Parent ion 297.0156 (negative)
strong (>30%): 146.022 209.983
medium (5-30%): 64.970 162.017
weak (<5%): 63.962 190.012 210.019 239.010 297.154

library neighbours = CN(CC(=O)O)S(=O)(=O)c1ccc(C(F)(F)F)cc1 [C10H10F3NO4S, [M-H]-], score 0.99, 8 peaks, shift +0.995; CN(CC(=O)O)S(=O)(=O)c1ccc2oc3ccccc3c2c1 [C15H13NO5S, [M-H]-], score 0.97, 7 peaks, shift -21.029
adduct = [M-H]-
formula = C9H9F3N2O4S
groups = carboxylic acid, sulfonamide, pyridine, trifluoromethyl
smiles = CN(CC(=O)O)S(=O)(=O)c1ccc(C(F)(F)F)nc1
instrument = Orbitrap ID-X
collision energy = 30% (normalized)
